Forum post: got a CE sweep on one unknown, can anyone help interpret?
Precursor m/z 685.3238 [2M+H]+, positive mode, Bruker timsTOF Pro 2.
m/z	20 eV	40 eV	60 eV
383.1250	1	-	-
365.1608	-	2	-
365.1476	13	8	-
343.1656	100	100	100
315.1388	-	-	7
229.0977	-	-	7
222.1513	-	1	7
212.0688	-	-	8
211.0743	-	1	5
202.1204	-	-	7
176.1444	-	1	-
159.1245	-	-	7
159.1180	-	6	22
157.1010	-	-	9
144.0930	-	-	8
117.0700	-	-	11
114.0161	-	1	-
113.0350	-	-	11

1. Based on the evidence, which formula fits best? C19H22N2O4
2. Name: ethyl 5-[2-methyl-4-(4-methylphenyl)pyrrolidine-1-carbonyl]-1,2-oxazole-3-carboxylate
3. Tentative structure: CCOC(=O)c1cc(C(=O)N2CC(c3ccc(C)cc3)CC2C)on1
